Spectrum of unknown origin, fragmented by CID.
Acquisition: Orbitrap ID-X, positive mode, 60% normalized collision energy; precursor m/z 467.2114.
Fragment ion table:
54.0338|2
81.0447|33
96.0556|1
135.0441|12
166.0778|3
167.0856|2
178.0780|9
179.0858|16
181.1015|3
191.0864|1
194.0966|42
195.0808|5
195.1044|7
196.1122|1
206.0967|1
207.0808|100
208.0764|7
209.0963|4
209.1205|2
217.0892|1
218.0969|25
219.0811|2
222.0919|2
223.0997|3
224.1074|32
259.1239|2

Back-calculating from [M+H]+, 467.2114 - 1.0073 yields a neutral mass of 466.2041 Da.
116 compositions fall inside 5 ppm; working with C25H30N4O3S (+0.6 ppm; RDBE 13).
Interpretation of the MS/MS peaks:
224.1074 C15H14NO+, loss of C10H17N3O2S
218.0969 C16H12N+, loss of C9H19N3O3S
207.0808 C15H11O+, loss of C10H20N4O2S
194.0966 C14H12N+, loss of C11H19N3O3S
179.0858 C14H11+, loss of C11H20N4O3S
178.0780 C14H10+, loss of C11H21N4O3S
81.0447 C4H5N2+, loss of C21H26N2O3S
Verdict: COC(=O)C(CCSC)NC(=O)c1ccc(CNCc2cnc[nH]2)cc1-c1ccccc1C (formula C25H30N4O3S).
Assign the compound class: Carboxylic acids and derivatives / Amino acids, peptides, and analogues
